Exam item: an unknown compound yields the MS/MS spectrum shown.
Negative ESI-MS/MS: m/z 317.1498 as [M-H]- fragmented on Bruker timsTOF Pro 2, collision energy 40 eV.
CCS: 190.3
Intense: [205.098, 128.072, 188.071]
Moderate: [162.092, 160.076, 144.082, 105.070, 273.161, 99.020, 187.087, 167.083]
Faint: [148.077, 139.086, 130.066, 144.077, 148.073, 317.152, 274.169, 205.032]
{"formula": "C17H22N2O4", "smiles": "Cc1cc(C)cc(C(=O)NCC(=O)N2CC(C)C(C(=O)O)C2)c1"}
